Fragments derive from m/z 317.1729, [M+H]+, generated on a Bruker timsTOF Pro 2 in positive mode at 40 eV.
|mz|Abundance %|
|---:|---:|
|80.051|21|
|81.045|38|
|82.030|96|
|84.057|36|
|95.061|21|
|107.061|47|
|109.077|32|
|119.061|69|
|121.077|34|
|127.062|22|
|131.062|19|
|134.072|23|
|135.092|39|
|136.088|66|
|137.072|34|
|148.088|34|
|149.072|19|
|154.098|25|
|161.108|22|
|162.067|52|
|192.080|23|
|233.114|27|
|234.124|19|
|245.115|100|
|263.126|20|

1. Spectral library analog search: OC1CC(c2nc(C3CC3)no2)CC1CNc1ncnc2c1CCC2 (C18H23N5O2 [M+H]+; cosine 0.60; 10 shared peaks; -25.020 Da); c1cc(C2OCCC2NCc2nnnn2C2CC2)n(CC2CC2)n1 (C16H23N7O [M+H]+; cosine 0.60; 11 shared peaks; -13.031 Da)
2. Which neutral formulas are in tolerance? C15H20N6O2 (+2.7 ppm), C14H25ClN4O2 (-3.1 ppm), C14H27F3O2S (-8.7 ppm), C17H29ClOS (+9.0 ppm); 33 CHNOPSFCl formulas within 10 ppm
3. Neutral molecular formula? C15H20N6O2
4. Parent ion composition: C15H21N6O2+
5. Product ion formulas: 245.115 C11H13N6O+, 119.061 C7H7N2+, 82.030 C4H4NO+
6. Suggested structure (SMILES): Cn1nncc1C(=O)NC1CCOC1c1cnn(CC2CC2)c1
7. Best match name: N-[(2R,3S)-2-[1-(cyclopropylmethyl)-1H-pyrazol-4-yl]oxolan-3-yl]-1-methyl-1H-1,2,3-triazole-5-carboxamide
